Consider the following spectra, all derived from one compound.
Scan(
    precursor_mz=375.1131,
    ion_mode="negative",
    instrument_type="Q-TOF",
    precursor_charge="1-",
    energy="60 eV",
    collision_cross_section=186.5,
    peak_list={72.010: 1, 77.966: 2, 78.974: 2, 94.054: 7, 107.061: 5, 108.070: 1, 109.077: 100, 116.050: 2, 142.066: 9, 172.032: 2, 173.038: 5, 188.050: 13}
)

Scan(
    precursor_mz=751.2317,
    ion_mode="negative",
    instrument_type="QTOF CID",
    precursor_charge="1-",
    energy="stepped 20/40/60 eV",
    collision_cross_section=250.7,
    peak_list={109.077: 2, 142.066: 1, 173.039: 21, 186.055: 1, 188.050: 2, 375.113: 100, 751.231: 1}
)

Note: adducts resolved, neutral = 376.1204 from 375.1131 as [M-H]-, 376.1195 from 751.2317 as [2M-H]-.
Formula: C17H20N4O4S
Label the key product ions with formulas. from the [M-H]- precursor, 188.050 C6H10N3O2S-; 173.038 C6H9N2O2S-; 109.077 C6H9N2-; 107.061 C6H7N2-; 94.054 C5H6N2-
SMILES: Cc1nn(C)c(C)c1S(=O)(=O)NC(Cc1c[nH]c2ccccc12)C(=O)O
